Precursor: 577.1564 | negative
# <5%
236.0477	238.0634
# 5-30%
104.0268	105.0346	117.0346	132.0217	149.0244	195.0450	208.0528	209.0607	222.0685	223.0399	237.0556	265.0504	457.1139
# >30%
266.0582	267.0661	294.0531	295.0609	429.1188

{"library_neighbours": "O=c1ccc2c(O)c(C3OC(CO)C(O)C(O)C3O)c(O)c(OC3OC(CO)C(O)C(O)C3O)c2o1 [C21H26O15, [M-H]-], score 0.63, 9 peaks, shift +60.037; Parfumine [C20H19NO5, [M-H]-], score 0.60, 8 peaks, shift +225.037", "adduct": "[M-H]-", "formula": "C27H30O14", "class": "Phenylpropanoids and polyketides > Isoflavonoids", "smiles": "Oc1ccc2c(=O)c(-c3ccc(OC4OC(CO)C(O)C(O)C4O)cc3)coc2c1C1OC(CO)C(O)C(O)C1O", "instrument": "Orbitrap ID-X, MSn scans merged into one pseudo-MS2", "collision_energy": "NCE 20/40/45/60 merged"}
